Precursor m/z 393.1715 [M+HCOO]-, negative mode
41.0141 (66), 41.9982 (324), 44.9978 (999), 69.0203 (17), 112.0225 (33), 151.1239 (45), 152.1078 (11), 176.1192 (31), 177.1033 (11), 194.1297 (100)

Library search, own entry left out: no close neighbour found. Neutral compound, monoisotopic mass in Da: 348.1732. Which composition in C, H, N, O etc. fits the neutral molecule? C16H24N6OS. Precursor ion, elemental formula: C17H25N6O3S-. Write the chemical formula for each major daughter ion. 112.0225 C5H6NS-, 41.9982 CNO-. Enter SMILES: Cc1csc(CCNC(=O)CC2(Cn3cnnn3)CCCCC2)n1. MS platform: Orbitrap ID-X. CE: NCE 60.
